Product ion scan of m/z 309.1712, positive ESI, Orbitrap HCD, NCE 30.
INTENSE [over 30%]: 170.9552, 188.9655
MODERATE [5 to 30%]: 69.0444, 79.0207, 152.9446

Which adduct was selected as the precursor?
[M+H-H2O]+
Write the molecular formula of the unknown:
C18H22N4O2
